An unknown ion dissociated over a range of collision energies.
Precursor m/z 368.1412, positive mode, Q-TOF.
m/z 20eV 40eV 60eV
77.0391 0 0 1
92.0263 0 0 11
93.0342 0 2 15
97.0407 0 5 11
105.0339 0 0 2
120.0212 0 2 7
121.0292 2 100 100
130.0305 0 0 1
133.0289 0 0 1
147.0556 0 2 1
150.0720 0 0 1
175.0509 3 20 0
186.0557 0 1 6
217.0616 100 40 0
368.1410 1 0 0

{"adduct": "[M+H]+", "fragments": "217.0616 C11H9N2O3+", "formula": "C20H18FN3O3", "name": "7-fluoro-1-{2-[(5-methyl-1,2,4-oxadiazol-3-yl)methoxy]benzoyl}-1,2,3,4-tetrahydroquinoline", "smiles": "Cc1nc(COc2ccccc2C(=O)N2CCCc3ccc(F)cc32)no1"}
